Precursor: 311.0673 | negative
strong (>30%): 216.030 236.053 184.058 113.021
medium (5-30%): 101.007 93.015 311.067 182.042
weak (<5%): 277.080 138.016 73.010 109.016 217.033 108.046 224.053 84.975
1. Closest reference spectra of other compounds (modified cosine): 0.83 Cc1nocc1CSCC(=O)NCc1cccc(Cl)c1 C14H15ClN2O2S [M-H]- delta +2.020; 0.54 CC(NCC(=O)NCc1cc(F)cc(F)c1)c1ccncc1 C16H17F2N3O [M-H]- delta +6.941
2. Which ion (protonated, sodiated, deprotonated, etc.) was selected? [M-H]-
3. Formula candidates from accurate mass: C14H14F2N2O2S (+0.5 ppm), C17H16N2S2 (-2.9 ppm), C16H12F4O2 (-8.9 ppm); 72 CHNOPSFCl formulas within 10 ppm
4. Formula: C14H14F2N2O2S
5. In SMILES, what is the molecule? Cc1nocc1CSCC(=O)NCc1cc(F)cc(F)c1
6. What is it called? N-[(3,5-difluorophenyl)methyl]-2-{[(3-methyl-1,2-oxazol-4-yl)methyl]sulfanyl}acetamide
7. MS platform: Bruker timsTOF Pro 2
8. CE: 20/40/60 eV combined
9. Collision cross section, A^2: 178.2
